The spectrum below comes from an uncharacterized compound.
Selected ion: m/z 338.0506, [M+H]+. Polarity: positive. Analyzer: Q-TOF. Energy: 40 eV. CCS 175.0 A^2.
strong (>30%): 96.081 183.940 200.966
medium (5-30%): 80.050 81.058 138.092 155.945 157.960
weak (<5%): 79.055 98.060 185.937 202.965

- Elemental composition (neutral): C14H16BrN3O2
- Compound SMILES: Cc1noc(C)c1C(C)(C)NC(=O)c1cncc(Br)c1
